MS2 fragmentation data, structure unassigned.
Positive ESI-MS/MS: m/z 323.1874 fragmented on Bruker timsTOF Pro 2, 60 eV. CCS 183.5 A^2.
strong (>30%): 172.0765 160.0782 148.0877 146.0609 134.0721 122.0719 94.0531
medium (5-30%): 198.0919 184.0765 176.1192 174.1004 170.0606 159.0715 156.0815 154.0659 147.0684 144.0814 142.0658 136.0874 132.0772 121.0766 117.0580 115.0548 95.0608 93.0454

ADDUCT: [M+H]+
FORMULA: C19H22N4O
GROUPS: methoxy; benzene ring; indole; piperidine; pyrimidine
SMILES: COc1ccc2[nH]cc(C3CCN(c4cc(C)ncn4)CC3)c2c1
